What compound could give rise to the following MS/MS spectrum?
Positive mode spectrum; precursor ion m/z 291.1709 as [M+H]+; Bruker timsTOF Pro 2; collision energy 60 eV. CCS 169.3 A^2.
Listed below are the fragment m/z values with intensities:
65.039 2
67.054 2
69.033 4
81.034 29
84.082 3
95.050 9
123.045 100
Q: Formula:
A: C16H22N2O3
Q: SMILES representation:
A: Cc1cc(C(=O)NC2CCN(C(=O)C3CC3)CC2)c(C)o1
